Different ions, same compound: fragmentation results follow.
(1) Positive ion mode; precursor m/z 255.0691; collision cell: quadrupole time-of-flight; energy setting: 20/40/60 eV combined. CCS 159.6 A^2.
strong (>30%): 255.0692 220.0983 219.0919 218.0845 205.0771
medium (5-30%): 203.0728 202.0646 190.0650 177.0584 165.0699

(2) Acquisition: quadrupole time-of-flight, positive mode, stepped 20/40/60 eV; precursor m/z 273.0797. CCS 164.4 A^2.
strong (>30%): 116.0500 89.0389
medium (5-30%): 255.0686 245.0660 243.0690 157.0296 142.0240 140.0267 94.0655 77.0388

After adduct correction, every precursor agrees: 272.0724 from 255.0691 as [M+H-H2O]+; 272.0724 from 273.0797 as [M+H]+.
Question: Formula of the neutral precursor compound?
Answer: C15H13ClN2O
Question: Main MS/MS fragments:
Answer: from the [M+H-H2O]+ precursor, 220.0983 C15H12N2+, 219.0919 C15H11N2+, 218.0845 C15H10N2+, 205.0771 C14H9N2+, 202.0646 C15H8N+
Question: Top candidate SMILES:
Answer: N#Cc1cccc(CNc2cc(CO)ccc2Cl)c1
Question: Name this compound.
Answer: 3-({[2-chloro-5-(hydroxymethyl)phenyl]amino}methyl)benzonitrile
